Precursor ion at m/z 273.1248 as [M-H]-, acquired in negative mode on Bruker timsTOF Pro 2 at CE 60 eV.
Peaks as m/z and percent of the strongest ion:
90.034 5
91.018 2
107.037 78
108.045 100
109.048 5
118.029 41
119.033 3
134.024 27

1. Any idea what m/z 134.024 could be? C7H4NO2-
2. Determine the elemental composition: C15H18N2O3
3. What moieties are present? amide; lactam; benzene ring
4. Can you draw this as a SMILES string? CC1(CNC(=O)CC2Oc3ccccc3NC2=O)CC1
5. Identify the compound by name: N-[(1-methylcyclopropyl)methyl]-2-(3-oxo-3,4-dihydro-2H-1,4-benzoxazin-2-yl)acetamide
